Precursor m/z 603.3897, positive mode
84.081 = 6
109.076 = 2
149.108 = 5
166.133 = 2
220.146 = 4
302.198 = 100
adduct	[2M+H]+
neutral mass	301.1903
formula	C16H23N5O
diagnostic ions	84.081 = tetrahydropyridinium (piperidine type)
smiles	Cc1n[nH]c(C)c1CC(=O)N1CCCCC1c1cnn(C)c1
name	2-(3,5-dimethyl-1H-pyrazol-4-yl)-1-[2-(1-methyl-1H-pyrazol-4-yl)piperidin-1-yl]ethan-1-one
instrument	Bruker timsTOF Pro 2
collision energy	40 eV
ccs	250.6
